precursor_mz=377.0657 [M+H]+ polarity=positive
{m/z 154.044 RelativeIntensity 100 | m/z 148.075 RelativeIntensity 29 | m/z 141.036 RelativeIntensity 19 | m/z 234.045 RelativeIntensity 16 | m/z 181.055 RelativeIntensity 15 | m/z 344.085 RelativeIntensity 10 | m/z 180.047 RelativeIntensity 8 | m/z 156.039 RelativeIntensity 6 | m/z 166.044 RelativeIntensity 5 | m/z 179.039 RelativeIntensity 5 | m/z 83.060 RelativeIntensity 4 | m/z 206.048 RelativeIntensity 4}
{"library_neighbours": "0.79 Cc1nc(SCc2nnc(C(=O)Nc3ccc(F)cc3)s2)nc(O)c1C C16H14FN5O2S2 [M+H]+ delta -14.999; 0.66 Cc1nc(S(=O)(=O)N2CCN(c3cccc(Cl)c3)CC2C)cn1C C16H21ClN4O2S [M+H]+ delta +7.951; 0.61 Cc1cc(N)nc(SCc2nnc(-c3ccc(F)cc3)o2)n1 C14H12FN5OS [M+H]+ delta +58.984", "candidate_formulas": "C15H13FN6OS2 (+2.1 ppm), C16H13ClN4O5 (+2.6 ppm), C13H17ClN4O5S (-6.4 ppm), C14H17O10P (+6.6 ppm), C13H12F3N4O4P (+9.6 ppm); 176 CHNOPSFCl formulas within 10 ppm", "formula": "C15H13FN6OS2", "smiles": "Cc1cc(N)nc(SCc2nnc(C(=O)Nc3ccc(F)cc3)s2)n1", "instrument": "Bruker timsTOF Pro 2", "collision_energy": "40 eV", "ccs": "191.9"}
